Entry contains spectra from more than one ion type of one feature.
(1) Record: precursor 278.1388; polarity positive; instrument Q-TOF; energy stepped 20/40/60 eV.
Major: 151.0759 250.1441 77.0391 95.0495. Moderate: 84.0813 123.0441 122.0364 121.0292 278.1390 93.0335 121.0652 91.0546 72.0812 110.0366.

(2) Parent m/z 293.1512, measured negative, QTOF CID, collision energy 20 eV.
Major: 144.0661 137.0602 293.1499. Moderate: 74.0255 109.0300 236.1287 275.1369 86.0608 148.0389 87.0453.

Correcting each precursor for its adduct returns 294.1581 from 278.1388 as [M+H-NH3]+; 294.1585 from 293.1512 as [M-H]-.
Formula: C15H22N2O4
Fragments: from the [M-H]- precursor, 236.1287 C13H18NO3-, 144.0661 C6H10NO3-, 137.0602 C8H9O2-, 109.0300 C6H5O2-, 74.0255 C2H4NO2-
Smiles: CCOc1ccccc1OCC(=O)NCC(C)(C)C(N)=O
